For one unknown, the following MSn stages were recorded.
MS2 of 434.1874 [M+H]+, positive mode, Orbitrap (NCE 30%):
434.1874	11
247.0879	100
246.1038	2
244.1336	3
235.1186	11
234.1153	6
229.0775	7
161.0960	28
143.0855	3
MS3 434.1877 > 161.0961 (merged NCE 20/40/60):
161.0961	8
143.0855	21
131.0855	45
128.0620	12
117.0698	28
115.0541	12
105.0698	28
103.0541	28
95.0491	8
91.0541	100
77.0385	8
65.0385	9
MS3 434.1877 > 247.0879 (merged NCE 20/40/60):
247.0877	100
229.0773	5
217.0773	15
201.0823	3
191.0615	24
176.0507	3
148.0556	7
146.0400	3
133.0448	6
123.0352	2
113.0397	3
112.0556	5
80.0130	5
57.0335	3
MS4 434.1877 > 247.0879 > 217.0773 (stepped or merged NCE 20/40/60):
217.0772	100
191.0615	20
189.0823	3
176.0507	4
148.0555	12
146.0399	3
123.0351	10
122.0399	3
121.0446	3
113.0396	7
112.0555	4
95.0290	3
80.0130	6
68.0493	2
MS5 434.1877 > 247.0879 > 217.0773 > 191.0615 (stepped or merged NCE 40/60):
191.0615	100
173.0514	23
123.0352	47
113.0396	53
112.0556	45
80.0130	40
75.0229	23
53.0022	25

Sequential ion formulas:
C25H25FN3O3+ -(C14H12FN3O2)-> C11H13O+
- Neutral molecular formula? C25H24FN3O3
- SMILES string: O=C(N1CC(n2nc(-c3cccc(F)c3)ccc2=O)C1)C1(c2ccccc2)CCOCC1
